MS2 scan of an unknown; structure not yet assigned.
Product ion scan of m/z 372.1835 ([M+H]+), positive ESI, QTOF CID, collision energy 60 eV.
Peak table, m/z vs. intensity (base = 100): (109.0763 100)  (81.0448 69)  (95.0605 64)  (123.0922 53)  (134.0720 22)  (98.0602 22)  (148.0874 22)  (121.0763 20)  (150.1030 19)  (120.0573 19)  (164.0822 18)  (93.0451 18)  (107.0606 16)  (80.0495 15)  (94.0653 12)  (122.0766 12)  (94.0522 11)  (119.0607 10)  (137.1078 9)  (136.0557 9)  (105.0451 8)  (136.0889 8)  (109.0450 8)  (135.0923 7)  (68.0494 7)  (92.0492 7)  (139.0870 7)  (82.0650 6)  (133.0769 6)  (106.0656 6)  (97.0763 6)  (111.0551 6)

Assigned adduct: [M+H]+. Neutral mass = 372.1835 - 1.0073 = 371.1762 Da.
Mass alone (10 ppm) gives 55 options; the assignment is C19H22FN5O2, error +1.3 ppm, RDBE 11.
Fragment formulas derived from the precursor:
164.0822 C8H10N3O+, loss of C11H13FN2O
150.1030 C8H12N3+, loss of C11H11FN2O2
148.0874 C8H10N3+, loss of C11H13FN2O2
123.0922 C7H11N2+, loss of C12H12FN3O2
121.0763 C7H9N2+, loss of C12H14FN3O2
109.0763 C6H9N2+, loss of C13H14FN3O2
98.0602 C5H8NO+, loss of C14H15FN4O
95.0605 C5H7N2+, loss of C14H16FN3O2
81.0448 C4H5N2+, loss of C15H18FN3O2
Explained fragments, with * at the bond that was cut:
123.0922 *CC(*)c1cnn(CC)c1
121.0763 *CC(*)c1cnn(CC)c1
109.0763 *C(*)c1cnn(CC)c1
98.0602 *CN1CCOC(*)C1
Everything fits CCn1cc(C2CN(Cc3nc(-c4ccc(F)c(C)c4)no3)CCO2)cn1, a C19H22FN5O2 molecule.
